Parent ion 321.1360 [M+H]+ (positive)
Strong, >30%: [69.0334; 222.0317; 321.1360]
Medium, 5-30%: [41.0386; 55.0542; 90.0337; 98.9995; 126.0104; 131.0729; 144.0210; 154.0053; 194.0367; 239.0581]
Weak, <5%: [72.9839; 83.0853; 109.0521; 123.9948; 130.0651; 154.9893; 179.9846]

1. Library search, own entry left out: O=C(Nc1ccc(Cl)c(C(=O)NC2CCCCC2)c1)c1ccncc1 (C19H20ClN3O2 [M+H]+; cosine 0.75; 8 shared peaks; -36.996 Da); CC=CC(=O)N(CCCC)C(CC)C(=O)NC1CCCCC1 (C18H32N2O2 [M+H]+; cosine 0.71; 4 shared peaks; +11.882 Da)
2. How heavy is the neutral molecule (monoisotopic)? 320.1292
3. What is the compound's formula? C17H21ClN2O2
4. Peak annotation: 239.0581 C11H12ClN2O2+; 222.0317 C11H9ClNO2+; 154.0053 C7H5ClNO+; 69.0334 C4H5O+; 55.0542 C4H7+
5. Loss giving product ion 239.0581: C6H10
6. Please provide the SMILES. O=C(NC1CCCCC1)c1cc(NC(=O)C2CC2)ccc1Cl
7. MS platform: Orbitrap ID-X, MSn scans merged into one pseudo-MS2
8. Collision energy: merged NCE 20/30/40/60
